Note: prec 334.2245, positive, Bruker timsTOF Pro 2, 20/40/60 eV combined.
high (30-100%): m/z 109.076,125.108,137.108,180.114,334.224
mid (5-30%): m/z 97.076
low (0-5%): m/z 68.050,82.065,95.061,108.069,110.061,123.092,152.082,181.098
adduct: [M+H]+
neutral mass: 333.2165
formula: C17H27N5O2
smiles: CCc1noc(CC)c1CNC(=O)NCc1c(C)nn(CC)c1C
name: 3-[(3,5-diethyl-1,2-oxazol-4-yl)methyl]-1-[(1-ethyl-3,5-dimethyl-1H-pyrazol-4-yl)methyl]urea
